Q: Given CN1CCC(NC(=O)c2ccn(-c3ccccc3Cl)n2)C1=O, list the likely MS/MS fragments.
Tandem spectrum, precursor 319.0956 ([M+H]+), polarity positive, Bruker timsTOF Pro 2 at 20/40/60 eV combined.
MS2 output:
m/e height
98.0604 49
111.0001 6
114.0344 11
115.0421 13
141.0450 9
142.0532 59
150.0113 5
204.0327 12
205.0168 100
230.0481 6
273.0907 26
301.0854 42
319.0962 30
